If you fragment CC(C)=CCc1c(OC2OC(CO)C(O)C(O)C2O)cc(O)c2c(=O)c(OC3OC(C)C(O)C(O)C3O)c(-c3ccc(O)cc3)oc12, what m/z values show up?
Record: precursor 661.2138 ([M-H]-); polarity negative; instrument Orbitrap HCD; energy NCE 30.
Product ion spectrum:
(351.0873,6%) C20H15O6-;
(353.1030,100%) C20H17O6-;
(395.1142,5%) C22H19O7-;
(499.1624,3%) C26H27O10-;
(514.1495,5%) C26H26O11-;
(515.1572,2%) C26H27O11-
